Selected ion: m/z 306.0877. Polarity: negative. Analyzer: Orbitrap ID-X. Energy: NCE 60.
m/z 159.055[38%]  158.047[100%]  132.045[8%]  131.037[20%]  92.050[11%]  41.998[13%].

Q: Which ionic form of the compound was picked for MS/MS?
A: [M-H]-
Q: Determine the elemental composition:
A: C17H13N3O3
Q: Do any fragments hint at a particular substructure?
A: 41.998 = cyanate
Q: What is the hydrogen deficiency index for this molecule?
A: 13
Q: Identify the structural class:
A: Benzene and substituted derivatives / Anilides
Q: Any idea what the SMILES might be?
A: Nc1nc2cc3c(cc2cc1C(=O)Nc1ccccc1)OCO3
